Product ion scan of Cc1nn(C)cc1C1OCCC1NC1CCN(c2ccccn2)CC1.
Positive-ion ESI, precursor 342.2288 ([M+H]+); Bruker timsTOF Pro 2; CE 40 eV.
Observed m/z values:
[107.0608 100]; [161.1079 30]; [167.1186 16]
[109.0763 15]; [133.0766 15]; [137.0714 13]
[165.1032 9]; [149.1083 7]; [121.0769 6]
[78.0341 5]; [135.0921 2]; [137.1079 2]
[146.0842 2]
Collision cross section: 173.7
